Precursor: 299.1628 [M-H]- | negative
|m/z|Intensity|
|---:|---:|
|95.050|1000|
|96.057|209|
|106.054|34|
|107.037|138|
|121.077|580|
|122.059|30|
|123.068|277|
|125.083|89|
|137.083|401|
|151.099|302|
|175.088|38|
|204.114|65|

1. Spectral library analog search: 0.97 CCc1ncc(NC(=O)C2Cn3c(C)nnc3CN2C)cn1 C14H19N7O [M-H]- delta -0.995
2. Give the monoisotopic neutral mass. 300.1699
3. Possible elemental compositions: C7H22ClFN10 (-0.2 ppm), C15H20N6O (+0.7 ppm), C11H26ClFN4O2 (-9.2 ppm); 22 CHNOPSFCl formulas within 10 ppm
4. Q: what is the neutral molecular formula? C15H20N6O
5. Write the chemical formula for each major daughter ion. 204.114 C11H14N3O-, 151.099 C7H11N4-, 137.083 C6H9N4-, 125.083 C5H9N4-, 123.068 C5H7N4-, 121.077 C7H9N2-, 107.037 C4H3N4-, 96.057 C4H6N3-
6. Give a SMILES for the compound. CCc1cnccc1NC(=O)C1Cn2c(C)nnc2CN1C
7. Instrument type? Bruker timsTOF Pro 2
8. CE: 40 eV
9. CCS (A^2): 173.5
